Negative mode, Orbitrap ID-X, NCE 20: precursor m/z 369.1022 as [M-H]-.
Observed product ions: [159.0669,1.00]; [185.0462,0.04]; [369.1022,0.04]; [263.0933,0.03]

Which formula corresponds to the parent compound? C18H18N4O3S
Annotated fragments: 185.0462 C9H5N4O-, 159.0669 C8H7N4-
SMILES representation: CC(C)S(=O)(=O)c1ccccc1C(=O)Nc1cccc(-c2ncn[nH]2)c1
